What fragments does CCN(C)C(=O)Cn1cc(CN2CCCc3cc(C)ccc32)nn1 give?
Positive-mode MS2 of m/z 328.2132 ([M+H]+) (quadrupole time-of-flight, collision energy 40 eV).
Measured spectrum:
72.082 7 C4H10N+
86.061 9 C4H8NO+
100.076 10 C5H10NO+
120.082 5 C8H10N+
132.081 6 C9H10N+
144.082 3 C10H10N+
146.097 23 C10H12N+
147.105 42 C10H13N+
156.081 25
160.113 10 C11H14N+
168.081 4
169.089 4
172.113 6
184.113 100
199.124 5
213.139 6
